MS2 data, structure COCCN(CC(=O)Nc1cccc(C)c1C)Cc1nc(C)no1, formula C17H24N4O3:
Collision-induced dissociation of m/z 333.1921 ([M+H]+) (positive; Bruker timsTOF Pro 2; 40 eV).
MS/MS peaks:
{69.0447(71) C3H5N2+; 88.0757(239) C4H10NO+; 100.0760(52) C5H10NO+; 134.0969(999) C9H12N+; 184.1086(87) C8H14N3O2+; 249.1601(23) C14H21N2O2+}
